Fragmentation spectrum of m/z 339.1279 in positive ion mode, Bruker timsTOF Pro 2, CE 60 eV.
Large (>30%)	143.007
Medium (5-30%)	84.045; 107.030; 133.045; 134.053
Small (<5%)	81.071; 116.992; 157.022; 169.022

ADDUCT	[M+H]+
NEUTRAL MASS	338.1197
PRECURSOR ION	C17H21ClFN2O2+
FRAGMENTS	143.007 C7H5ClF+, 134.053 C9H7F+, 84.045 C4H6NO+
FORMULA	C17H20ClFN2O2
RDBE	8
GROUPS	amide; lactam; benzene ring; aryl fluoride; aryl chloride
SMILES	c1(Cl)cccc(C2(CNC(=O)C3CCC(=O)N3)CCCC2)c1F
